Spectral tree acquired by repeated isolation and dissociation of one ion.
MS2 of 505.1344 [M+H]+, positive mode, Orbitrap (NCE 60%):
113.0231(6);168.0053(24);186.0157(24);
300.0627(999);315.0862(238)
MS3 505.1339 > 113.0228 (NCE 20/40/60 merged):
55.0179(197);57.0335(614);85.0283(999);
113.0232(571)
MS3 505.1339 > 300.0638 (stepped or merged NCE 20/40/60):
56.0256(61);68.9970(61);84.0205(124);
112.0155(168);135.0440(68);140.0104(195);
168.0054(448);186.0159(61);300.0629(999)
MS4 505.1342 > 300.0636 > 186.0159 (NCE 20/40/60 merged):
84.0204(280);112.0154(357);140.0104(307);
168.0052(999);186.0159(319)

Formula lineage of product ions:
C24H25O12+ -(C19H20O9)-> C5H5O3+
C24H25O12+ -(C8H13O6)-> C16H12O6+
{"formula": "C24H24O12", "smiles": "COC(=O)C1OC(Oc2cc3oc(-c4ccc(OC)cc4)cc(=O)c3c(O)c2OC)C(O)C(O)C1O", "name": "Comanthosid A"}
